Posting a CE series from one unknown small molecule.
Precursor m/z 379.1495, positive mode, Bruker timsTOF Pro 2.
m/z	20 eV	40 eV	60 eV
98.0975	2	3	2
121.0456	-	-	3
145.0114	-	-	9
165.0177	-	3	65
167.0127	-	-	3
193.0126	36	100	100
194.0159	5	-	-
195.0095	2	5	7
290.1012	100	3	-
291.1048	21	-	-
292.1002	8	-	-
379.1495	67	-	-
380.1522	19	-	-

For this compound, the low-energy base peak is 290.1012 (C16H17FNOS+) and the high-energy base peak is 193.0126 (C10H6FOS+).
Ion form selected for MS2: [M+H]+. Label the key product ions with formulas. 290.1012 C16H17FNOS+; 193.0126 C10H6FOS+; 165.0177 C9H6FS+. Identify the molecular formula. C19H23FN2O3S. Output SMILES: Cc1c(C(=O)N2CCCC(N(C)CC(=O)O)CC2)sc2cccc(F)c12. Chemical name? 2-{[1-(4-fluoro-3-methyl-1-benzothiophene-2-carbonyl)azepan-4-yl](methyl)amino}acetic acid.
